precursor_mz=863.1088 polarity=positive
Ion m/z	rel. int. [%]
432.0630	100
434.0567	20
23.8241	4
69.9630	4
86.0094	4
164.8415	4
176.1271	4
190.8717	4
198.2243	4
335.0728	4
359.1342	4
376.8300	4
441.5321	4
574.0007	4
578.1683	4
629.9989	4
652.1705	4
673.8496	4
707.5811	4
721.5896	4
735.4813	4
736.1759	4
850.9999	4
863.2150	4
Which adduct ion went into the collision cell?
[2M+H]+
State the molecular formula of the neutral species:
C16H22BrN3O4S
Proposed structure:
CCNC(=O)C1CCN(C(=O)c2cc(Br)cc(S(N)(=O)=O)c2C)CC1
Which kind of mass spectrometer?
Bruker timsTOF Pro 2
Energy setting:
20 eV
CCS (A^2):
275.5
